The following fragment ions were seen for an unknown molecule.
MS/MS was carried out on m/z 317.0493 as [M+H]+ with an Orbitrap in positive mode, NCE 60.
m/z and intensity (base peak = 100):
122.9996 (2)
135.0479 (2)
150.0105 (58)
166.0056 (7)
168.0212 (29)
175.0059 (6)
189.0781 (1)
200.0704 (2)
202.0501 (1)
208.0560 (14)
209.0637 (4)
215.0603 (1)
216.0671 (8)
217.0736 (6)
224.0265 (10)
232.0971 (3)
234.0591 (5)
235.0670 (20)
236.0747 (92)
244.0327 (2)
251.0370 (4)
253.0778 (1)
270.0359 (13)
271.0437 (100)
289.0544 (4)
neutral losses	CH2O2 (formic acid (or H2O + CO)) to 271.0437
formula	C16H10ClFN2O2
smiles	O=C(O)c1cc(Nc2ccc(F)cc2)c2cccc(Cl)c2n1
